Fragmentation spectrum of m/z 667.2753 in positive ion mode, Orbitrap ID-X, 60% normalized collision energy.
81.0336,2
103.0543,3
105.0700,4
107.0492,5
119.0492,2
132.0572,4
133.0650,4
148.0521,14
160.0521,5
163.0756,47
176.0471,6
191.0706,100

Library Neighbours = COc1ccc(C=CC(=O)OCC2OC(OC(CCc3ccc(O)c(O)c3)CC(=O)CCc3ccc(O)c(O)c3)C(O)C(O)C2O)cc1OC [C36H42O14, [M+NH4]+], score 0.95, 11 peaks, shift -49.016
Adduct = [M+H]+
Neutral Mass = 666.2676
Formula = C36H42O12
Fragments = 191.0706 C11H11O3+; 163.0756 C10H11O2+; 148.0521 C9H8O2+
Smiles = COc1ccc(C=CC(=O)OCC2OC(OC(CCc3ccc(O)cc3)CC(=O)CCc3ccc(O)cc3)C(O)C(O)C2O)cc1OC
